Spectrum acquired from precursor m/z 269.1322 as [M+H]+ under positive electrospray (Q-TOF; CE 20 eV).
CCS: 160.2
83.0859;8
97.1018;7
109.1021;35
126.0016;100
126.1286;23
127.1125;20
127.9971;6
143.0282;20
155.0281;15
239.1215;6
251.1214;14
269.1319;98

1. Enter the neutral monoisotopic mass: 268.1245
2. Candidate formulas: C13H20N2O2S (+1.4 ppm), C10H21FN2O3S (-2.9 ppm), C10H18F2N2O4 (+5.4 ppm), C9H20N2O7 (-7.9 ppm); 19 CHNOPSFCl formulas within 10 ppm
3. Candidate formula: C13H20N2O2S
4. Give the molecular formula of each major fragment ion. 143.0282 C5H7N2OS+; 127.1125 C8H15O+; 126.1286 C8H16N+; 126.0016 C5H4NOS+; 109.1021 C8H13+
5. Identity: 3-methyl-N-{[(2R,3R)-2-(propan-2-yl)oxolan-3-yl]methyl}-1,2-thiazole-4-carboxamide
6. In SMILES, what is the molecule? Cc1nscc1C(=O)NCC1CCOC1C(C)C
